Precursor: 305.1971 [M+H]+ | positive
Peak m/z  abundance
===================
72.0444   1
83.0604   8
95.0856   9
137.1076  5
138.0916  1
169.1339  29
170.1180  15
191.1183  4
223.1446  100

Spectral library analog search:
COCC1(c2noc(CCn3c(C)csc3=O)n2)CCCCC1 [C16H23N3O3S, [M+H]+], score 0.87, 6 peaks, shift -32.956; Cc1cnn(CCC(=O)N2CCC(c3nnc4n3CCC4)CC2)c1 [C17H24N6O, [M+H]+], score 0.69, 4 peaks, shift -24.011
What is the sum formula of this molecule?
C16H24N4O2
Structure, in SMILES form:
COCC1(c2noc(CCn3cc(C)cn3)n2)CCCCC1
Instrument:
Orbitrap ID-X
Energy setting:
NCE 20%
